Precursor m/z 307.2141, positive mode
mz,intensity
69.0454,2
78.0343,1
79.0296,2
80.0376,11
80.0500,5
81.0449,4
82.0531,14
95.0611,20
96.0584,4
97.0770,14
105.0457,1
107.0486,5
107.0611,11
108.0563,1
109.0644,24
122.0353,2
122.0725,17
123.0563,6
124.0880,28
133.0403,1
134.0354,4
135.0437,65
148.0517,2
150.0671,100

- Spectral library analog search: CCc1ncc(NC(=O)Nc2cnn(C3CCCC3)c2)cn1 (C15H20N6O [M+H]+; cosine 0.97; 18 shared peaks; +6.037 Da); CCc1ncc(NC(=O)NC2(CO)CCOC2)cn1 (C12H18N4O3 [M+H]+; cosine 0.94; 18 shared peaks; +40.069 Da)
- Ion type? [M+H]+
- Which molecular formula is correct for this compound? C16H26N4O2
- Label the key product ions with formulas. 150.0671 C7H8N3O+, 124.0880 C6H10N3+, 109.0644 C7H9O+
- Substructures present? urea; pyrimidine
- Structure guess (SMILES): CCc1ncc(NC(=O)NCC2CC(C)(C)OC2(C)C)cn1
- Instrument: Bruker timsTOF Pro 2
- CE: 60 eV
- Collision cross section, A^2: 187.9
